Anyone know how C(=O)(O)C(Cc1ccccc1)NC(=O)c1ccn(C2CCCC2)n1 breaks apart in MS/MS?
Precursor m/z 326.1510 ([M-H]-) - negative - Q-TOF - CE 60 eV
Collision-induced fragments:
peak 67.030 70
peak 77.040 43
peak 82.065 5
peak 91.055 56
peak 103.056 77
peak 106.051 6
peak 116.048 11
peak 116.052 21
peak 122.036 5
peak 131.061 4
peak 133.076 24
peak 135.091 100
peak 147.043 12
peak 152.053 7
peak 179.082 10
peak 183.016 13
peak 185.075 9
peak 195.056 14
